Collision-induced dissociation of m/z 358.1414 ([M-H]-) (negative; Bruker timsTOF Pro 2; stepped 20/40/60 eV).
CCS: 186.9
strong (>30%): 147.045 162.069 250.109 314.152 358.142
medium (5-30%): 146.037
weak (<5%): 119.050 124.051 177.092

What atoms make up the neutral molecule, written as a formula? C18H21N3O5
Identity: 2-{6,7-dimethoxy-2-[2-(1H-pyrazol-1-yl)acetyl]-1,2,3,4-tetrahydroisoquinolin-1-yl}acetic acid
What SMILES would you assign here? COc1cc2c(cc1OC)C(CC(=O)O)N(C(=O)Cn1cccn1)CC2
